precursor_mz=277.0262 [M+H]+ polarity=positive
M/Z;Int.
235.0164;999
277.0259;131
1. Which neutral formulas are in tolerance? C12H11ClF2OS (+0.7 ppm), C10H7F3N2O2S (+3.2 ppm), C8H11ClF2O6 (-8.3 ppm); 53 CHNOPSFCl formulas within 10 ppm
2. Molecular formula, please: C10H7F3N2O2S
3. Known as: N-[6-(trifluoromethoxy)-1,3-benzothiazol-2-yl]acetamide
4. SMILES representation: CC(=O)Nc1nc2ccc(OC(F)(F)F)cc2s1
5. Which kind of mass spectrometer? Bruker timsTOF Pro 2
6. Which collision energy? 20 eV
7. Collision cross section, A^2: 152.2
